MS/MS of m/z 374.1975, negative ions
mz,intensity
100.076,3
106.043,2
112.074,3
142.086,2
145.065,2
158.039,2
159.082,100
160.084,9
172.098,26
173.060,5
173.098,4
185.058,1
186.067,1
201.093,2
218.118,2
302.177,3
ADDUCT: [M-H]-
NEUTRAL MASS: 375.2046
FORMULA: C21H29NO5
FRAGMENTS: 173.060 C11H9O2-; 172.098 C8H14NO3-; 159.082 C11H11O-
SMILES: COc1ccc2c(c1)CCCC2CC(=O)N(CCC(=O)O)C1CCOCC1
NAME: 3-[2-(6-methoxy-1,2,3,4-tetrahydronaphthalen-1-yl)-N-(oxan-4-yl)acetamido]propanoic acid
INSTRUMENT: Bruker timsTOF Pro 2
COLLISION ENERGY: 60 eV
CCS: 195.0
